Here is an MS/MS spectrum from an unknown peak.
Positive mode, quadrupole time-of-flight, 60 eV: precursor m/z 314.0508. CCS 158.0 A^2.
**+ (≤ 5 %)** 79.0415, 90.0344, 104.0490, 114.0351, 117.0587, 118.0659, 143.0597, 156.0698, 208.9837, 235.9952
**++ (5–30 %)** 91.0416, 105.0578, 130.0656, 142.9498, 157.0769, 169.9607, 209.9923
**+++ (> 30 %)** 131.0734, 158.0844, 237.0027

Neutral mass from [M+H]+: 314.0508 - 1.0073 = 313.0435 Da.
The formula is C12H16BrN3O2 (+3.0 ppm, RDBE 6).
Fragments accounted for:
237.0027 C10H10BrN2+, loss of C2H7NO2
209.9923 C9H9BrN+, loss of C3H8N2O2
169.9607 C6H5BrN+, loss of C6H12N2O2
158.0844 C10H10N2+, loss of C2H7BrNO2
157.0769 C10H9N2+, loss of C2H8BrNO2
Rough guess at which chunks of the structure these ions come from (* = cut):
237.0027 *C1CC(*)N(c2ccc(Br)c(C)n2)C1
169.9607 *c1ccc(Br)c(C)n1
Taken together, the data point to COC1CC(C(N)=O)N(c2ccc(Br)c(C)n2)C1 (C12H16BrN3O2).
